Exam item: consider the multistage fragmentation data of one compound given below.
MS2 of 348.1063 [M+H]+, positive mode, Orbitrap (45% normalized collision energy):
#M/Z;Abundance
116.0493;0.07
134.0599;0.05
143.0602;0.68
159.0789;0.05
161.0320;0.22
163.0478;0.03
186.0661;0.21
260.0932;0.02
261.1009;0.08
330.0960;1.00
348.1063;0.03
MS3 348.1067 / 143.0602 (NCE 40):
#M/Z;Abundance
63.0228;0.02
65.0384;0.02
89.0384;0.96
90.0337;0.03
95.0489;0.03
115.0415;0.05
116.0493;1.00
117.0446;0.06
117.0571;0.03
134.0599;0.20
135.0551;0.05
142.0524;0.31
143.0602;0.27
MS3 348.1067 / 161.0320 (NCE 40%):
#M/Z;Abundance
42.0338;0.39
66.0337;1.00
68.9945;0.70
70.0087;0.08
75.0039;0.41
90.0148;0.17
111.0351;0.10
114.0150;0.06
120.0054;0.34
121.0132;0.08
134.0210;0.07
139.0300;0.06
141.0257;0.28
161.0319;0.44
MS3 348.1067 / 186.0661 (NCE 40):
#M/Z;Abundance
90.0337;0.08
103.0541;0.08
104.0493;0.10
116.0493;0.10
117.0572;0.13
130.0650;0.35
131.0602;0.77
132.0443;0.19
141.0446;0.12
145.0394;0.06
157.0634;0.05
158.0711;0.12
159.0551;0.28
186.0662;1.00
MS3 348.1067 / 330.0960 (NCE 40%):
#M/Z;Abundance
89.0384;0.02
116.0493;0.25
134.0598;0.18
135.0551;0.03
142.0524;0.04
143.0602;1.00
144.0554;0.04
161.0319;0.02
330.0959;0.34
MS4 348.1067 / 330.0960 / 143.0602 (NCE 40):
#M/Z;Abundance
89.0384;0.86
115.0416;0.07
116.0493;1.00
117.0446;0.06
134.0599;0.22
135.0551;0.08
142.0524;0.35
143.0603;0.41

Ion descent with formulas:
C16H13F3N5O+, minus C7H6F3N3O gives C9H7N2+
C16H13F3N5O+, minus C10H9N3O gives C6H4F3N2+
C16H13F3N5O+, minus C6H5F3N2 gives C10H8N3O+
C16H13F3N5O+, minus H2O gives C16H11F3N5+, minus C7H4F3N3 gives C9H7N2+
- Which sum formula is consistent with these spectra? C16H12F3N5O
- Translate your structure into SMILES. Cc1nc(C(=O)Nc2cccc(-c3ccn[nH]3)c2)cc(C(F)(F)F)n1
